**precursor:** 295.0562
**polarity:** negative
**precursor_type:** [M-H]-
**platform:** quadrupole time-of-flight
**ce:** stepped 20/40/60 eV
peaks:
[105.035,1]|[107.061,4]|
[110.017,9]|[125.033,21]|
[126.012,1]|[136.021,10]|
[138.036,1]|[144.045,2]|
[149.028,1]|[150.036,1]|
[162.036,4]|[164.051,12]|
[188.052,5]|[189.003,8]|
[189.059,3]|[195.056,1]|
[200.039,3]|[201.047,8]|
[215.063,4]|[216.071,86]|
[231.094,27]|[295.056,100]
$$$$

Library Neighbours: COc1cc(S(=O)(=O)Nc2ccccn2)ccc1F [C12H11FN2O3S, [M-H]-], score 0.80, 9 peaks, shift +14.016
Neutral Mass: 296.0631
Candidate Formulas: C13H13FN2O3S (+1.3 ppm), C16H9F5 (+3.5 ppm), C7H16Cl2F2N4O2 (+5.5 ppm); 60 CHNOPSFCl formulas within 10 ppm
Formula: C13H13FN2O3S
Fragments: 189.003 C7H6FO3S-, 110.017 C6H3FO-, 107.061 C6H7N2-
Smiles: COc1cc(S(=O)(=O)Nc2ncccc2C)ccc1F
Name: 4-fluoro-3-methoxy-N-(3-methylpyridin-2-yl)benzene-1-sulfonamide
